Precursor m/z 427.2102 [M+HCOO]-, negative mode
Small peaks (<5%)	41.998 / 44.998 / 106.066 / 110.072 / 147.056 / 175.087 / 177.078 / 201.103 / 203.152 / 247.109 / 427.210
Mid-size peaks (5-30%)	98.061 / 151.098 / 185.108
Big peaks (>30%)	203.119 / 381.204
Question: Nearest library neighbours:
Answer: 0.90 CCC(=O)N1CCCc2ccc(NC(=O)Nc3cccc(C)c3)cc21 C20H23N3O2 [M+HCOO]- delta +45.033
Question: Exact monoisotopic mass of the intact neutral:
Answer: 382.2117
Question: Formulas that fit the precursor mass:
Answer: C20H26N6O2 (+0.7 ppm), C16H31FN2O7 (+1.2 ppm), C15H27ClN10 (+3.0 ppm), C19H30N2O6 (+4.2 ppm), C17H32F2N2O3S (+4.8 ppm); 29 CHNOPSFCl formulas within 5 ppm
Question: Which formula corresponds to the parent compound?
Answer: C20H26N6O2
Question: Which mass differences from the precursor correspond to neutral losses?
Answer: CH2O2 (formic acid from the adduct) to 381.204
Question: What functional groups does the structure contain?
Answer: lactam, urea, benzene ring
Question: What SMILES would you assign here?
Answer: Cc1nnc2n1CC(NC(=O)Nc1cccc(CN3CCCCC3=O)c1)CC2
Question: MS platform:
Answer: Orbitrap ID-X
Question: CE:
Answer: merged NCE 15/20/60
